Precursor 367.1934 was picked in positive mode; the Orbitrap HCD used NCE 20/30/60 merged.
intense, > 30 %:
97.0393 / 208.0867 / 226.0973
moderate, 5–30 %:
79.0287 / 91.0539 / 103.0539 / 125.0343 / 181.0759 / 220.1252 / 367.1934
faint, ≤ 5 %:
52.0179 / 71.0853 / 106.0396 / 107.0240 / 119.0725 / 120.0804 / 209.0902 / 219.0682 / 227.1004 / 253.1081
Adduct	[M+H-H2O]+
Fragments	226.0973 C13H12N3O+; 208.0867 C13H10N3+; 103.0539 C8H7+
Diagnostic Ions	91.0539 = benzyl/tropylium
Formula	C19H25BN4O4
Rdbe	10
Name	Bortezomib
Smiles	CC(C)CC(NC(=O)C(Cc1ccccc1)NC(=O)c1cnccn1)B(O)O
